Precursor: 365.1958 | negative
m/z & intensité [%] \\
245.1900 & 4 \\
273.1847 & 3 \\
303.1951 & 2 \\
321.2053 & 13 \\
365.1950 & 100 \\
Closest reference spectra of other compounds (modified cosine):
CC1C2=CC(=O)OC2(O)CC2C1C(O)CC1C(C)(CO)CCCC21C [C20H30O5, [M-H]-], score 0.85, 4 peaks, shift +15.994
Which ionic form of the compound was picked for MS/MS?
[M-H]-
Possible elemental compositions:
C14H31N4O5P (-0.4 ppm), C20H30O6 (-3.2 ppm), C16H26F4N4O (-3.3 ppm), C16H27ClN8 (-4.5 ppm), C14H28F2N6OS (+4.8 ppm); 18 CHNOPSFCl formulas within 5 ppm
What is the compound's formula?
C20H30O6
Precursor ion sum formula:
C20H29O6-
2D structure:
CC1CCC2(C)C(CC(O)C(O)C23CO3)C1(C)CCC1=CC(O)OC1=O
Assigned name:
challenge-230
Instrument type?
Orbitrap ID-X
CE:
20% (normalized)
